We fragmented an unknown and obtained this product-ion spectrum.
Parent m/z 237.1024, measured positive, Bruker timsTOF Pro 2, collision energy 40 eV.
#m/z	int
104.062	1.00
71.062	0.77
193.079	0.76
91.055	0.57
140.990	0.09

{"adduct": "[M+H-H2O]+", "formula": "C15H14N2O2", "smiles": "Cc1ccn(Cc2ccc(CO)cc2)c(=O)c1C#N"}
